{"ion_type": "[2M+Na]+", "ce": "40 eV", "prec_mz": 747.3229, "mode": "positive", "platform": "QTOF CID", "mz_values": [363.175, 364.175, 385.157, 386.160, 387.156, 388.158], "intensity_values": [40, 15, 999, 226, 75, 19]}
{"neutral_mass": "362.1664", "formula": "C19H26N2O3S"}
